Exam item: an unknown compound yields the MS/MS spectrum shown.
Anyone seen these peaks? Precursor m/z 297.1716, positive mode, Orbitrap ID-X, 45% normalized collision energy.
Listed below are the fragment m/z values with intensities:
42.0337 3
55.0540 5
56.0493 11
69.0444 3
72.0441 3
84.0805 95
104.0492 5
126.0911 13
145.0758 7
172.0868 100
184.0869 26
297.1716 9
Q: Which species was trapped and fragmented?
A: [M+H]+
Q: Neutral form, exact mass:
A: 296.1637
Q: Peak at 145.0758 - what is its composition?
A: C9H9N2+
Q: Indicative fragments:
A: 84.0805 = tetrahydropyridinium (piperidine type)
Q: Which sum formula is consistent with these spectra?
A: C17H20N4O
Q: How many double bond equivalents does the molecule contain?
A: 10
Q: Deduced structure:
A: CC(=O)N1CCC(Nc2cc(-c3ccccc3)ncn2)CC1
